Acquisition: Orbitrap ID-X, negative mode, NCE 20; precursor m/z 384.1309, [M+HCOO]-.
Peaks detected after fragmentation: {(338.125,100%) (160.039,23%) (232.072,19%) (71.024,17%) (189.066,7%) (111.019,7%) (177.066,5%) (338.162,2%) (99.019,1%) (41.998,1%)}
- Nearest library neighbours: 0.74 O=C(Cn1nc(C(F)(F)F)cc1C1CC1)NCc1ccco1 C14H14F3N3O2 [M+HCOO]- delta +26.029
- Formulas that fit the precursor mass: C9H18F5N5O3 (-0.8 ppm), C17H17N5O3 (-1.3 ppm), C10H23ClN7O2P (-3.7 ppm); 24 CHNOPSFCl formulas within 5 ppm
- What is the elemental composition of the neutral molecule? C17H17N5O3
- Write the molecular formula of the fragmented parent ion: C18H18N5O5-
- Structure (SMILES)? Cn1cccc1-c1noc(CNC(=O)CNC(=O)c2ccccc2)n1
